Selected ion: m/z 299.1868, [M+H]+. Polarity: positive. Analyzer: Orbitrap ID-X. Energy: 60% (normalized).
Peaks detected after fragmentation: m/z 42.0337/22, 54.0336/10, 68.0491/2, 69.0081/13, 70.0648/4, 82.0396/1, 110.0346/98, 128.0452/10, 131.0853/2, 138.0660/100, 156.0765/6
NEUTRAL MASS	298.1794
PRECURSOR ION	C17H23N4O+
FRAGMENTS	138.0660 C6H8N3O+, 110.0346 C4H4N3O+, 70.0648 C4H8N+, 54.0336 C3H4N+, 42.0337 C2H4N+
FORMULA	C17H22N4O
RDBE	9
GROUPS	amide; benzene ring
SMILES	CCn1nc(C)c(C(=O)N2CCCCCc3ccccc32)n1
